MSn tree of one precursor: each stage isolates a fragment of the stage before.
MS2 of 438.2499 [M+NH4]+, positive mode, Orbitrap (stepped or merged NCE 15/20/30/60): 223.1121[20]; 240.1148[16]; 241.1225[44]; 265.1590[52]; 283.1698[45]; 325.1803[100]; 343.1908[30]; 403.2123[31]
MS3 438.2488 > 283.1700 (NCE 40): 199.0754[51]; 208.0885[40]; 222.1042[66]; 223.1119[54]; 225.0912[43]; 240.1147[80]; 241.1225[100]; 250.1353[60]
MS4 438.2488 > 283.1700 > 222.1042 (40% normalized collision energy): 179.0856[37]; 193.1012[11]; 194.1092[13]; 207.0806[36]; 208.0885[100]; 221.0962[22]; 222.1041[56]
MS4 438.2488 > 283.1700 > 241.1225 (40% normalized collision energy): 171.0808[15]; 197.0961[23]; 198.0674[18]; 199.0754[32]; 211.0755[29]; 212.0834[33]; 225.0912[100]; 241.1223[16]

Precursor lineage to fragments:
C23H36NO7+ -(C4H13NO5)-> C19H23O2+ -(C3H9O)-> C16H14O+
C23H36NO7+ -(C4H13NO5)-> C19H23O2+ -(C3H6)-> C16H17O2+
1. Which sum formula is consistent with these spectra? C23H32O7
2. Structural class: Lipids and lipid-like molecules > Prenol lipids > Diterpenoids
3. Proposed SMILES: COC(=O)C1(C)CCC(O)C2(C)c3c(O)cc(C(C)C)cc3C(O)C(OC(C)=O)C12
